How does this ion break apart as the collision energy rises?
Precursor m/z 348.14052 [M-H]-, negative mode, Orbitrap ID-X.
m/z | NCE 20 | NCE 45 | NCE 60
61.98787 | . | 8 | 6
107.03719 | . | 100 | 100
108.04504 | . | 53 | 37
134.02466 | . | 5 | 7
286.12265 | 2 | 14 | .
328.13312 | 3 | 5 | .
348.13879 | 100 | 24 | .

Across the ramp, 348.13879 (C22H19FNO2-) is the base peak at the low end and 107.03719 (C6H5NO-) at the high end.
Fragments: 108.04504 C6H6NO-, 107.03719 C6H5NO-
Formula: C22H20FNO2
Smiles: O=C(CCCc1ccc(-c2ccccc2F)cc1)Nc1ccc(O)cc1
Name: CMPD1
